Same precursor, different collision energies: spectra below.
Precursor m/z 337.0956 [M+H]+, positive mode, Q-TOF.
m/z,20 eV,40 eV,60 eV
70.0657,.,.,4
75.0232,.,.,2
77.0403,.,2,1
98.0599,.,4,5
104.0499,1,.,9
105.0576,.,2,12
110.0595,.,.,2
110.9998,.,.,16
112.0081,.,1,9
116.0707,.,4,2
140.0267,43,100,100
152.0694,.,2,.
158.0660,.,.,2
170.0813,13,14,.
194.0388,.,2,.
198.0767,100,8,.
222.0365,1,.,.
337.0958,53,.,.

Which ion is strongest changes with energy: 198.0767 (C9H12NO4+) at the low end, 140.0267 (C7H7ClN+) at the high end.
Question: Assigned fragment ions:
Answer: 198.0767 C9H12NO4+; 170.0813 C8H12NO3+; 140.0267 C7H7ClN+; 110.9998 C6H4Cl+; 105.0576 C7H7N+
Question: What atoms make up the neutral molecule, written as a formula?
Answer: C16H17ClN2O4
Question: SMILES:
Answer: C1(C(=O)O)CCN(C(=O)C2CC(=O)N(c3ccc(Cl)cc3)C2)C1
